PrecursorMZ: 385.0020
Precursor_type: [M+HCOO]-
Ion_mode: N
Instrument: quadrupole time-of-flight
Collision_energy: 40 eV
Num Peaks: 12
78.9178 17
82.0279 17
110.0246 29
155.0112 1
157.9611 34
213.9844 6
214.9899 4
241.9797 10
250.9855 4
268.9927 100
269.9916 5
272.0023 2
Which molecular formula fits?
C11H12BrF3N2O2
Structure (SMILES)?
Cn1cc(Br)cc1C(=O)N1CCC(O)(C(F)(F)F)C1
